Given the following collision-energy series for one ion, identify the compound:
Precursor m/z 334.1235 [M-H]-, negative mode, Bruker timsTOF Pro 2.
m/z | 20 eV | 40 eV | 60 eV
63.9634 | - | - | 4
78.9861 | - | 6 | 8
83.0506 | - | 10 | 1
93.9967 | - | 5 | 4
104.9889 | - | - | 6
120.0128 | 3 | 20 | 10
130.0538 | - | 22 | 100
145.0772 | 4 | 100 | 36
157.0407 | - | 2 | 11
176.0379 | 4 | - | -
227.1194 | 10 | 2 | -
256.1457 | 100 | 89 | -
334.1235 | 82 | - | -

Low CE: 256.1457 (C15H18N3O-) most intense. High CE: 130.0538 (C8H6N2-) most intense.
FRAGMENTS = 256.1457 C15H18N3O-; 157.0407 C9H5N2O-; 145.0772 C9H9N2-; 130.0538 C8H6N2-; 120.0128 C3H6NO2S-
FORMULA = C16H21N3O3S
SMILES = Cn1ccc2ccc(NC(=O)C3CCCN(S(C)(=O)=O)C3)cc21
